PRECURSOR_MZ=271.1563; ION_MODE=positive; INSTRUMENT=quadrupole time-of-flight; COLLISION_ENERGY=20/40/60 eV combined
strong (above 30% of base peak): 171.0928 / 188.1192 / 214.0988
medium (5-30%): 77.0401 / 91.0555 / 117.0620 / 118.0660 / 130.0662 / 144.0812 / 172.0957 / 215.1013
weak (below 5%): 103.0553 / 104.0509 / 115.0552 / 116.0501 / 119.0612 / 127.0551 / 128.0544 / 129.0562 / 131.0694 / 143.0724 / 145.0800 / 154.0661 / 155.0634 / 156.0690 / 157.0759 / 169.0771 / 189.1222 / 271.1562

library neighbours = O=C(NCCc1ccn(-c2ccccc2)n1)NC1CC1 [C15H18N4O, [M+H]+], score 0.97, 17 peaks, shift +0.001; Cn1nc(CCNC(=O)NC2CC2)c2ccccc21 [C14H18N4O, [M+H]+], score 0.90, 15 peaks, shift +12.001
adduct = [M+H]+
candidate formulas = C12H19FN4O2 (-0.7 ppm), C7H20ClFN8 (+2.5 ppm), C14H23ClN2O (-3.2 ppm), C15H18N4O (+3.6 ppm), C10H24FN2O3P (-6.8 ppm); 16 CHNOPSFCl formulas within 10 ppm
formula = C15H18N4O
fragments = 214.0988 C12H12N3O+, 188.1192 C11H14N3+, 171.0928 C11H11N2+, 156.0690 C10H8N2+, 77.0401 C6H5+
smiles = c1(CCNC(=O)NCC=C)ccn(-c2ccccc2)n1
